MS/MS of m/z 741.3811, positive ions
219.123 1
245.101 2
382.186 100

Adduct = [2M+Na]+
Neutral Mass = 359.1957
Formula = C18H25N5O3
Precursor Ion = C36H50N10NaO6+
Fragments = 382.186 C18H25N5NaO3+
Instrument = Bruker timsTOF Pro 2
Collision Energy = 20/40/60 eV combined
Ccs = 264.3
